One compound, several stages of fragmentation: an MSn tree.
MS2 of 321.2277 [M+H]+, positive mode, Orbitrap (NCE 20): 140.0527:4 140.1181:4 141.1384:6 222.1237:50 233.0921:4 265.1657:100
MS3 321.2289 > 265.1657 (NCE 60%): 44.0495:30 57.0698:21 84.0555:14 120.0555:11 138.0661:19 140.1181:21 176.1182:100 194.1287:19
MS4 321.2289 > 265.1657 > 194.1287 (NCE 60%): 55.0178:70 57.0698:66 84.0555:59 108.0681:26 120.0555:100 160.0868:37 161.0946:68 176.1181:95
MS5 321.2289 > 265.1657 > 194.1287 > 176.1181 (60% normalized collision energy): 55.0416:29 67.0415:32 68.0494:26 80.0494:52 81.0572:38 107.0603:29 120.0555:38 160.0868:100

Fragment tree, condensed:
C17H29N4O2+ -(C4H8)-> C13H21N4O2+ -(C3H5NO)-> C10H16N3O+ -(H2O)-> C10H14N3+
formula	C17H28N4O2
smiles	CN1CC(C(=O)Nc2cc(C(C)(C)C)nn2C(C)(C)C)CC1=O
